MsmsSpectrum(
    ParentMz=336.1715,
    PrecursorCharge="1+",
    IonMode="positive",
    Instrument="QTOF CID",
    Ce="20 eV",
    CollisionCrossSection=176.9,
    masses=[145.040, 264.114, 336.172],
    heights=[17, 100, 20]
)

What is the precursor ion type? [M+H]+. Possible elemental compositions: C20H21N3O2 (+2.5 ppm), C17H25N3O2S (-7.5 ppm), C18H20F3N3 (+9.8 ppm); 37 CHNOPSFCl formulas within 10 ppm. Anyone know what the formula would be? C20H21N3O2. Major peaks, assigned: 264.114 C16H14N3O+, 145.040 C8H5N2O+. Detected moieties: amide; benzene ring; pyridine; morpholine; imidazole. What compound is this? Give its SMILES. c1cccn2cc(C(=O)N3CC(c4ccccc4)OCC3(C)C)nc12.
